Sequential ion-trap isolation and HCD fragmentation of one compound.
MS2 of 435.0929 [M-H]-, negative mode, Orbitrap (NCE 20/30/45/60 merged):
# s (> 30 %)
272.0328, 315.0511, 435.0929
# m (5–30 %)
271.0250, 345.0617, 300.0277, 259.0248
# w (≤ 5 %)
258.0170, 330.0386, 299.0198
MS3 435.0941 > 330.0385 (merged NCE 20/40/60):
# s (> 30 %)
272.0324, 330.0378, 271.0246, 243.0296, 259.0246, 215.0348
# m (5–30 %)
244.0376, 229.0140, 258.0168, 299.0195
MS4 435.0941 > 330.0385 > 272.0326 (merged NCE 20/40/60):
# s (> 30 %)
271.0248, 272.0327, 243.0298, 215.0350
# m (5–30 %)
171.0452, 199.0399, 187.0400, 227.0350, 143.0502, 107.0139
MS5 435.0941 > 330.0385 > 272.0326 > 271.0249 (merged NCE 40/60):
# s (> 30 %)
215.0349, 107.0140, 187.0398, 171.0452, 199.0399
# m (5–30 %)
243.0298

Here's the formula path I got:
C20H19O11- -(C4H9O3)-> C16H10O8- -(C2H2O2)-> C14H8O6- -(H)-> C14H7O6-
formula	C20H20O11
smiles	COc1cc2c(=O)c3c(O)c(C4OC(CO)C(O)C(O)C4O)c(O)cc3oc2cc1O
name	7-O-Methylmangiferin
main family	Polygalaceae
